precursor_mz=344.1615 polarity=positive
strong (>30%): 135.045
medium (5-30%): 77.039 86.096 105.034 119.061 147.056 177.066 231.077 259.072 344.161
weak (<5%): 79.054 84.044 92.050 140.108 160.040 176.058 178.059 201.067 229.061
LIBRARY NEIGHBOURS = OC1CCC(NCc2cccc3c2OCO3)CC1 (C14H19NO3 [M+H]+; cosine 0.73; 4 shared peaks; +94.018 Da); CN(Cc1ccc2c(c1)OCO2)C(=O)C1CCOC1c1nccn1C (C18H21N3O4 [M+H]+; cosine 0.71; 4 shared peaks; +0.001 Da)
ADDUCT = [M+H]+
FORMULA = C18H21N3O4
RDBE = 10
GROUPS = lactam; benzene ring
SMILES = CC(C)CN1CC(c2nc(Cc3ccc4c(c3)OCO4)no2)CC1=O
INSTRUMENT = Bruker timsTOF Pro 2
COLLISION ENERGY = stepped 20/40/60 eV
CCS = 180.1
